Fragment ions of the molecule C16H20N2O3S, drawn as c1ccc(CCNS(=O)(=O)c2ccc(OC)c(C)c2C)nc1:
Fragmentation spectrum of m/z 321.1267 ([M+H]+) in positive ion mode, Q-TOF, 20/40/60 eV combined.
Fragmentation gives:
77.0387 [23]
79.0544 [25]
91.0544 [42]
105.0702 [65]
106.0679 [19]
107.0858 [17]
121.0763 [13]
135.0809 [16]
151.0760 [15]
185.0386 [100]
199.0429 [18]
321.1273 [80]
Collision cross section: 173.2
